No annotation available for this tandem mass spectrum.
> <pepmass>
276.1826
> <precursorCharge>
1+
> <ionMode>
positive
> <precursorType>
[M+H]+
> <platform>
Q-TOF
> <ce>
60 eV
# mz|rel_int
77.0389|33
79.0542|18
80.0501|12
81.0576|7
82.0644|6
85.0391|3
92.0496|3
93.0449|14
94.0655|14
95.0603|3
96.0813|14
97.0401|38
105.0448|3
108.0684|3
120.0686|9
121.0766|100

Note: [M+H]+ assumed; M = 276.1826 - 1.0073 = 275.1753 Da.
Against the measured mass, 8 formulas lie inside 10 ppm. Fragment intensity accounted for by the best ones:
C11H22FN5O2 -1.6 ppm, 43%
C14H21N5O +2.6 ppm, 98%
C12H26N3O2P -3.4 ppm, 43%
C11H25N5OS -9.7 ppm, 40%
Consensus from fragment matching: C14H21N5O (+2.6 ppm error, RDBE 7).
Peak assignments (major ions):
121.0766 C7H9N2+, loss of C7H13N3O
97.0401 C4H5N2O+, loss of C10H17N3
93.0449 C5H5N2+, loss of C9H17N3O
79.0542 C6H7+, loss of C8H15N5O
77.0389 C6H5+, loss of C8H17N5O
So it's c1nc(CCNC(=O)N2CC3CCC3(N)C2)cnc1C, which fits C14H21N5O.
